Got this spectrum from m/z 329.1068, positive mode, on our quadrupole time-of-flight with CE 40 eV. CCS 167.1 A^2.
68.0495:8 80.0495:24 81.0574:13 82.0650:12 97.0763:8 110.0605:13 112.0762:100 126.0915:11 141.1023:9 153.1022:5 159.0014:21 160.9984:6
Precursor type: [M+H]+. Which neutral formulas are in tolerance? C15H18ClFN2O3 (+1.6 ppm), C10H22Cl2N6S (-2.6 ppm), C11H11F3N8O (-3.9 ppm), C9H19ClFN6O2P (+4.7 ppm), C14H15F3N4S (+7.8 ppm); 68 CHNOPSFCl formulas within 10 ppm. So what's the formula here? C15H18ClFN2O3. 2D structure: C(=O)(COc1ccc(F)cc1Cl)N1CC2OCCN(C)C2C1.
